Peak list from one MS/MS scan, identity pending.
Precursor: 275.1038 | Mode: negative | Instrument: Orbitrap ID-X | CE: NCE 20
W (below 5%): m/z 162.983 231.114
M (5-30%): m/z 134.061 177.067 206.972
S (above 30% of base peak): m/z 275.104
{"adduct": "[M-H]-", "neutral_mass": "276.1110", "formula": "C14H16N2O4", "rdbe": "8", "smiles": "CC(=O)Nc1ccc(C(=O)NCC2(C(=O)O)CC2)cc1"}
